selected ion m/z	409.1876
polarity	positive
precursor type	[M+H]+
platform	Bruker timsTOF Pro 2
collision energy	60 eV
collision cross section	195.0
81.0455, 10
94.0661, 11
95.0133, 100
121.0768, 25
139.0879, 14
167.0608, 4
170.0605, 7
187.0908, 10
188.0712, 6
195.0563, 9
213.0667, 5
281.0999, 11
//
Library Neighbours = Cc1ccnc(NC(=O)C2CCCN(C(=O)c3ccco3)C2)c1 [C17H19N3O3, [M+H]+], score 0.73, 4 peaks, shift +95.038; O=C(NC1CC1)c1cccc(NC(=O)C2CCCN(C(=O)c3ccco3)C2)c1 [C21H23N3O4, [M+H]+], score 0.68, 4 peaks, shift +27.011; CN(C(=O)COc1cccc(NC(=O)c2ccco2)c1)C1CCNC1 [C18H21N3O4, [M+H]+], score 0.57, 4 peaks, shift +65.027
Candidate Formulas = C22H24N4O4 (+1.4 ppm), C10H24F4N10OS (+2.9 ppm), C10H30FN8O4PS (-7.1 ppm); 125 CHNOPSFCl formulas within 10 ppm
Formula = C22H24N4O4
Fragments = 139.0879 C7H11N2O+; 121.0768 C7H9N2+; 95.0133 C5H3O2+; 94.0661 C6H8N+; 81.0455 C4H5N2+
Smiles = c1c(NC(=O)c2ccoc2)cccc1NC(=O)C1CCOC1c1cnn(C(C)C)c1
